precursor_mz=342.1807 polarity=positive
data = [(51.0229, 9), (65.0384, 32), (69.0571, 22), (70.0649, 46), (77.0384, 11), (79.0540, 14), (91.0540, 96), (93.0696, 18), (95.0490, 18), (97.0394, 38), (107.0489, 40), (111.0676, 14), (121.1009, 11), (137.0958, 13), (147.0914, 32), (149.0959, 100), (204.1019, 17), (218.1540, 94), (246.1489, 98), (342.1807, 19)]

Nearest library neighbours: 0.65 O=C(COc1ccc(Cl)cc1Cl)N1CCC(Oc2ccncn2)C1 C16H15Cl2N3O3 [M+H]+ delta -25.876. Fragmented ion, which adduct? [M+H]+. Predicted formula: C19H23N3O3. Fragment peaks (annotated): 246.1489 C15H20NO2+; 149.0959 C10H13O+; 91.0540 C7H7+. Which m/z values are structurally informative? 91.0540 = benzyl/tropylium; 70.0649 = pyrrolinium (proline/pyrrolidine immonium). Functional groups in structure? amide, benzene ring, pyrrolidine, pyrimidine. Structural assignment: CC(C)c1ccc(OCC(=O)N2CCC(Oc3ncccn3)C2)cc1. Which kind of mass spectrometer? Orbitrap ID-X, MSn scans merged into one pseudo-MS2. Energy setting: stepped or merged NCE 20/30/40/60.
